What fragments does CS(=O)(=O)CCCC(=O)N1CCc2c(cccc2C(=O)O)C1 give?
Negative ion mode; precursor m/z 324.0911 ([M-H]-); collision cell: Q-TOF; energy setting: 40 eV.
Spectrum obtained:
{93.001, 100};
{78.985, 80};
{77.977, 18};
{130.067, 7};
{132.081, 5};
{174.091, 5};
{63.961, 5};
{147.012, 3}
Ion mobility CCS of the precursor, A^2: 182.8
